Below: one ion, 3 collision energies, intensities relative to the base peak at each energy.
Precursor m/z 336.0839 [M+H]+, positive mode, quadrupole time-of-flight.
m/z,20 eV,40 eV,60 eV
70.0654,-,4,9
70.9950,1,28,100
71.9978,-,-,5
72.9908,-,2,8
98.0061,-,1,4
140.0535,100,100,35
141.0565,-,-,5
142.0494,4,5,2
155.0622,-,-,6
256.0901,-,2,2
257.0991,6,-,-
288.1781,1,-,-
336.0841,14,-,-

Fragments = 140.0535 C7H10NS+
Formula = C15H17N3O2S2
Smiles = CC(C)c1nc(CN(c2ccc(C#N)cc2)S(C)(=O)=O)cs1
Name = N-(4-cyanophenyl)-N-{[2-(propan-2-yl)-1,3-thiazol-4-yl]methyl}methanesulfonamide
